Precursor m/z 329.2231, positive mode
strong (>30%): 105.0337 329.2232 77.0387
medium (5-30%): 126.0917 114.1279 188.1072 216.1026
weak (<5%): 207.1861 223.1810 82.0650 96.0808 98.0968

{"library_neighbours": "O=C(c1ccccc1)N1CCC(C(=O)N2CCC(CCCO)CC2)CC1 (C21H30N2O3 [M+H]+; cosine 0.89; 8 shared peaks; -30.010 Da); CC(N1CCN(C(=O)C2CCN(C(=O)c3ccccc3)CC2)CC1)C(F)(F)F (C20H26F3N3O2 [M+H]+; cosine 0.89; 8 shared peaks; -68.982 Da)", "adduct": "[M+H]+", "formula": "C20H28N2O2", "fragments": "223.1810 C13H23N2O+; 216.1026 C13H14NO2+; 207.1861 C13H23N2+; 188.1072 C12H14NO+; 126.0917 C7H12NO+; 114.1279 C7H16N+; 105.0337 C7H5O+; 77.0387 C6H5+", "diagnostic_ions": "105.0337 = benzoyl; 77.0387 = phenyl", "smiles": "CCC1CC(C)CN1C(=O)C1CCN(C(=O)c2ccccc2)CC1", "instrument": "Bruker timsTOF Pro 2", "collision_energy": "stepped 20/40/60 eV", "ccs": "181.3"}
